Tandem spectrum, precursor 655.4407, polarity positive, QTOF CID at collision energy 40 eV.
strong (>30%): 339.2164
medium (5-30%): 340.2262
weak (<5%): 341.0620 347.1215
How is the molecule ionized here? [2M+Na]+
Formula: C18H28N4O
Assign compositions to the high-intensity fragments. 339.2164 C18H28N4NaO+
